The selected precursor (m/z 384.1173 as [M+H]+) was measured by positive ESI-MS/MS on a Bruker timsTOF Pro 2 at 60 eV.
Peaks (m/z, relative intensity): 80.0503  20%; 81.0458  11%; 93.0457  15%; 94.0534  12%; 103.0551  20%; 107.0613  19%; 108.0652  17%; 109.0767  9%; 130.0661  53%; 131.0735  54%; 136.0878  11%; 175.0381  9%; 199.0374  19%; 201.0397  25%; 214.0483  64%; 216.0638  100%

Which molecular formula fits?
C17H16F3N3O4
Compound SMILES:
O=C(O)c1cnc(CN2CCOC(c3cccc(OC(F)(F)F)c3)C2)cn1
